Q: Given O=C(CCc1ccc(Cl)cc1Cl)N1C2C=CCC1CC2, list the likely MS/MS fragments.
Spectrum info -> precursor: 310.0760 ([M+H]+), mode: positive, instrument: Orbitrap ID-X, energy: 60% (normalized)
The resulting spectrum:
strong (>30%): 91.054 [C7H7+] 93.070 [C7H9+] 95.049 [C6H7O+] 158.976 [C7H5Cl2+]
medium (5-30%): 172.992 [C8H7Cl2+] 110.096 [C7H12N+] 77.038 [C6H5+]
